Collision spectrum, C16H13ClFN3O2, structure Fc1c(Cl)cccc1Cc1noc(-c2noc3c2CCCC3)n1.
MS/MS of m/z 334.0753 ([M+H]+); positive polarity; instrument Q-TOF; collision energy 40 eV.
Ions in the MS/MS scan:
mz <- c(107.030, 143.006, 150.056, 176.039, 211.007)
RelativeIntensity <- c(4, 100, 14, 14, 3)
assignment <- c("C7H4F+", "C7H5ClF+", NA, NA, "C9H5ClFN2O+")
CCS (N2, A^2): 175.3
